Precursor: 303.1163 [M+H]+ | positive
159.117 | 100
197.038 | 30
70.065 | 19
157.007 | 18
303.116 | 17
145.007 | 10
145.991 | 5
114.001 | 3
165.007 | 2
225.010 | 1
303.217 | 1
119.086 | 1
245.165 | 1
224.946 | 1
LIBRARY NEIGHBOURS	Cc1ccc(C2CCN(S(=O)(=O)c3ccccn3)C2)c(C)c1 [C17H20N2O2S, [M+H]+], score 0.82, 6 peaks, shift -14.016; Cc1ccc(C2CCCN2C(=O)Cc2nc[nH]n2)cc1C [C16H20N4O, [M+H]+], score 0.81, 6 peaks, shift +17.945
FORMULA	C16H18N2O2S
PRECURSOR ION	C16H19N2O2S+
GROUPS	amide, benzene ring, pyrrolidine, thiazole
SMILES	Cc1cccc(C2CCCN2C(=O)c2csc(=O)[nH]2)c1C
INSTRUMENT	Orbitrap ID-X
COLLISION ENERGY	20% (normalized)
